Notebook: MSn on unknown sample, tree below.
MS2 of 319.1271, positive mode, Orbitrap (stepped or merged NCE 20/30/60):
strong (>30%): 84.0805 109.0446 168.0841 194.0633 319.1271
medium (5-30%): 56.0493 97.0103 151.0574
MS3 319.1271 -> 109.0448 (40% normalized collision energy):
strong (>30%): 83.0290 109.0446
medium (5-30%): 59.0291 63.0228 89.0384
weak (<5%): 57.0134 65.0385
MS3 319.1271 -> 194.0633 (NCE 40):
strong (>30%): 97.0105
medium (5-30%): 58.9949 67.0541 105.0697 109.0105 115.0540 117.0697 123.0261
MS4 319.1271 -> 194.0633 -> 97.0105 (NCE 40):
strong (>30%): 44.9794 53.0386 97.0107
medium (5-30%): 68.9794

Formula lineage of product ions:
C17H20FN2OS+ -(C10H14N2OS)-> C7H6F+
C17H20FN2OS+ -(C7H8FN)-> C10H12NOS+ -(C5H7NO)-> C5H5S+
adduct: [M+H]+
formula: C17H19FN2OS
smiles: O=C(NCc1ccc(F)cc1)N1CCC(c2cccs2)CC1
